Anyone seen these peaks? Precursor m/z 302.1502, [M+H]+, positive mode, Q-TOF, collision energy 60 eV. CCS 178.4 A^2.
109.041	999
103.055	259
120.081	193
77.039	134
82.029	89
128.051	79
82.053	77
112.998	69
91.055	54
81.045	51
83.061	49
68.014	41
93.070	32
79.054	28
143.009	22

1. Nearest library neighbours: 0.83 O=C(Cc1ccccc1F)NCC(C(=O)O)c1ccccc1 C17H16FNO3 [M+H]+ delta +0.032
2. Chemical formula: C16H19N3O3
3. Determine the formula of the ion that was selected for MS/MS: C16H20N3O3+
4. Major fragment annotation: 120.081 C8H10N+, 109.041 C5H5N2O+, 103.055 C8H7+
5. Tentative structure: CCOC(=O)C(Cc1ccccc1)NC(=O)c1cn[nH]c1C
